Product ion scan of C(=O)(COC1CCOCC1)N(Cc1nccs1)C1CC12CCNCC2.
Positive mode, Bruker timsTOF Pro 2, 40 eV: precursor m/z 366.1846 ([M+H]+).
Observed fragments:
110.097	100	C7H12N+
98.006	50	C4H4NS+
108.081	42	C7H10N+
127.033	39	C5H7N2S+
236.122	37	C12H18N3S+
173.038	32
122.097	30	C8H12N+
282.128	23	C13H20N3O2S+
85.065	22	C5H9O+
197.129	21	C10H17N2O2+
185.038	19
294.128	18	C14H20N3O2S+
141.049	15	C6H9N2S+
96.081	13	C6H10N+
366.185	12	C18H28N3O3S+
155.028	11	C6H7N2OS+
115.033	11	C4H7N2S+
193.080	11	C10H13N2S+
224.122	9	C11H18N3S+
138.116	9	C8H14N2+
Collision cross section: 190.0
